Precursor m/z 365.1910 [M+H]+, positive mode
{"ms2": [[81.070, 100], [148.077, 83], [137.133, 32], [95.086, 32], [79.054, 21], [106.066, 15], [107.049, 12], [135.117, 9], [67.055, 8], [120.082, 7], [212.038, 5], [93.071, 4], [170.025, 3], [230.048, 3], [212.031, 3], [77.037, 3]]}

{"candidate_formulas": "C12H28N8OS2 (+2.7 ppm), C27H24O (+2.8 ppm), C13H28ClF3N4O2 (-4.3 ppm), C19H28N2O3S (+4.6 ppm), C14H29ClN6OS (+6.9 ppm); 56 CHNOPSFCl formulas within 10 ppm", "formula": "C19H28N2O3S", "fragments": "148.077 C9H10NO+; 137.133 C10H17+; 135.117 C10H15+; 106.066 C7H8N+; 95.086 C7H11+; 81.070 C6H9+; 79.054 C6H7+; 67.055 C5H7+", "smiles": "CC(=O)Nc1cc(S(=O)(=O)NC2C3(C)CCC(C3)C2(C)C)ccc1C", "instrument": "Bruker timsTOF Pro 2", "collision_energy": "40 eV", "ccs": "198.1"}
